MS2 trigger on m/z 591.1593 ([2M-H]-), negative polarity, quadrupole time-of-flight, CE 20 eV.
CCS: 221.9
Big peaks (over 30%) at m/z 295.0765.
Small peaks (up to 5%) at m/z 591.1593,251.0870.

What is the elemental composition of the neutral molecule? C13H16N2O4S.
